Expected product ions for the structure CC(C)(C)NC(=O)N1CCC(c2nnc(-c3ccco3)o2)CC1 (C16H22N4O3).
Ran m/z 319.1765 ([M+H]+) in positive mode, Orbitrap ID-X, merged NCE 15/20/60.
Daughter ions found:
dominant (>30%): m/z 220.108 [C11H14N3O2+]; 246.087 [C12H12N3O3+]; 263.114 [C12H15N4O3+]
intermediate (5-30%): m/z 56.049 [C3H6N+]; 67.054 [C5H7+]; 80.049 [C5H6N+]; 82.065 [C5H8N+]; 95.013; 109.076 [C6H9N2+]; 110.060 [C6H8NO+]; 135.019 [C6H3N2O2+]; 203.082 [C11H11N2O2+]; 218.093 [C11H12N3O2+]; 319.177 [C16H23N4O3+]
minor (<5%): m/z 84.081 [C5H10N+]
